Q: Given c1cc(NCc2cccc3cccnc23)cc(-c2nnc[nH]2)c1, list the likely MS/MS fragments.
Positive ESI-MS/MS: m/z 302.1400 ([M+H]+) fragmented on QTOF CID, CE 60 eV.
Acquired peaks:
faint [0-5%]:
140.050 [C10H6N+]
moderate [5-30%]:
89.039 [C7H5+] 116.052
intense [30-100%]:
115.055 141.058 [C10H7N+] 142.066 [C10H8N+]
CCS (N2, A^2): 171.3
